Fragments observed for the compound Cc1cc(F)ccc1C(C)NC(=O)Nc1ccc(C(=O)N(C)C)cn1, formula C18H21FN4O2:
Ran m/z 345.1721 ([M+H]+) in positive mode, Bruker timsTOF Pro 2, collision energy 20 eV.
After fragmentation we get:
mz <- c(137.077, 166.098, 192.077, 209.104)
intensity <- c(100.0, 12.6, 13.9, 94.9)
assignment <- c("C9H10F+", NA, "C9H10N3O2+", "C9H13N4O2+")
CCS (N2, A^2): 187.0
